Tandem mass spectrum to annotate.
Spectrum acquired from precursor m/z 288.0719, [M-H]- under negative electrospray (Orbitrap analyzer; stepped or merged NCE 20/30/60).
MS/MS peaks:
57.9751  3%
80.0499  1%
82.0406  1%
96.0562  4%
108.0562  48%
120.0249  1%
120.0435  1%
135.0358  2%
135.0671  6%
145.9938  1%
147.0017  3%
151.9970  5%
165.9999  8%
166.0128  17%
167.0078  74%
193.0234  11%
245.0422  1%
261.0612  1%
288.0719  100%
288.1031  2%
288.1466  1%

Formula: C13H12FN5S
Smiles: Cc1nc(C2CN(c3nc4cccc(F)c4s3)C2)n[nH]1
